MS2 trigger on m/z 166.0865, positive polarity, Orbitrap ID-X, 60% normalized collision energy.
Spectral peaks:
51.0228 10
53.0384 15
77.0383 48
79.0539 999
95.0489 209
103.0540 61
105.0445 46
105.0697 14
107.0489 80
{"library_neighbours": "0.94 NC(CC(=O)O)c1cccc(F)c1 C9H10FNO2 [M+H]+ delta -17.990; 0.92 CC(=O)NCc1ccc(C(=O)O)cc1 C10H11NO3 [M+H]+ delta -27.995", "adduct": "[M+H]+", "candidate_formulas": "C9H11NO2 (+1.5 ppm)", "formula": "C9H11NO2", "fragments": "103.0540 C8H7+, 79.0539 C6H7+, 77.0383 C6H5+", "diagnostic_ions": "77.0383 = phenyl", "smiles": "NC(CC(=O)O)c1ccccc1"}
